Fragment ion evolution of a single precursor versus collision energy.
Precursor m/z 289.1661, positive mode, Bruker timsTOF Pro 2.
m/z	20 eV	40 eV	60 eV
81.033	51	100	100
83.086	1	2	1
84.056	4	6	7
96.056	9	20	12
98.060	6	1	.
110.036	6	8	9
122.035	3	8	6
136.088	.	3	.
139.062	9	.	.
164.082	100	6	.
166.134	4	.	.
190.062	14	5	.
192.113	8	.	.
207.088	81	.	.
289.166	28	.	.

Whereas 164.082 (C8H10N3O+) is the most intense fragment under gentle conditions, 81.033 (C5H5O+) prevails under harsh ones.
1. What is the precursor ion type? [M+H]+
2. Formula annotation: C15H20N4O2
3. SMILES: O=C(NCc1ccoc1)Nc1ccnn1C1CCCCC1
